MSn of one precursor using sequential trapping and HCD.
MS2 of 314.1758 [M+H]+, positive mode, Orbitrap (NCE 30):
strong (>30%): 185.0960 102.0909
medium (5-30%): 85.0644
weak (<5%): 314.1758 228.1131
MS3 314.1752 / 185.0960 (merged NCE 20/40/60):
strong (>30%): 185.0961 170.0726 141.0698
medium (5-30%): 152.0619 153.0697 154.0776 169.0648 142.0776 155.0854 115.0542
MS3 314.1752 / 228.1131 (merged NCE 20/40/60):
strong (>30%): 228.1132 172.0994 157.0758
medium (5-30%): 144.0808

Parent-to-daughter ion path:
C19H24NO3+, minus C6H11NO2 gives C13H13O+
1. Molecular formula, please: C19H23NO3
2. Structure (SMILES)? COc1ccc2cc(C(C)C(=O)NCC3CCCO3)ccc2c1
